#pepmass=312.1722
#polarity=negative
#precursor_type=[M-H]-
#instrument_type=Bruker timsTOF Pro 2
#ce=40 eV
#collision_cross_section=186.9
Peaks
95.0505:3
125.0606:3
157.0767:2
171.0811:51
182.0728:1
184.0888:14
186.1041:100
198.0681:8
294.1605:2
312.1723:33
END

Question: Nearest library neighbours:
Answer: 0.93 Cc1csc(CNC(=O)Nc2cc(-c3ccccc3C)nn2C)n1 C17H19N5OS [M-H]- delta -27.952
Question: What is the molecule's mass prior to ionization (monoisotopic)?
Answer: 313.1790
Question: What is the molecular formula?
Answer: C18H23N3O2
Question: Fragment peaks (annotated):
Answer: 198.0681 C11H8N3O-, 186.1041 C11H12N3-, 184.0888 C11H10N3-
Question: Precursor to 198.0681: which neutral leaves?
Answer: C7H14O
Question: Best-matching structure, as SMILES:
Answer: Cc1ccccc1-c1cc(NC(=O)CC2CCOCC2)n(C)n1
